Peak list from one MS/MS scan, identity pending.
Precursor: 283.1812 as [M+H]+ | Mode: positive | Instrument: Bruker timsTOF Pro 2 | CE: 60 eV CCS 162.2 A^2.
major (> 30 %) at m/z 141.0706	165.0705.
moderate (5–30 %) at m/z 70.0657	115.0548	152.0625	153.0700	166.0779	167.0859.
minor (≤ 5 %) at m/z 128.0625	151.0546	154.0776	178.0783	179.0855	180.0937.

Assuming [M+H]+, what neutral mass results? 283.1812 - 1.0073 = 282.1739 Da.
Got 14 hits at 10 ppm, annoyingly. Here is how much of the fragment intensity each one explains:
C18H22N2O +2.5 ppm, 100%
C8H20F2N8O +3.9 ppm, 86%
C10H26N4O3S +4.8 ppm, 45%
C11H19FN8 +8.0 ppm, 57%
Going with C18H22N2O here - most fragments fit it, +2.5 ppm off, RDBE 9.
Product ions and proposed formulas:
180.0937 C14H12+, loss of C4H11N2O
179.0855 C14H11+, loss of C4H12N2O
167.0859 C13H11+, loss of C5H12N2O
166.0779 C13H10+, loss of C5H13N2O
165.0705 C13H9+, loss of C5H14N2O
153.0700 C12H9+, loss of C6H14N2O
152.0625 C12H8+, loss of C6H15N2O
141.0706 C11H9+, loss of C7H14N2O
70.0657 C4H8N+, loss of C14H15NO; pyrrolinium (proline/pyrrolidine immonium)
The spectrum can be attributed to (2S)-2-amino-1-{2-[(naphthalen-2-yl)methyl]pyrrolidin-1-yl}propan-1-one, C18H22N2O, CC(N)C(=O)N1CCCC1Cc1ccc2ccccc2c1.
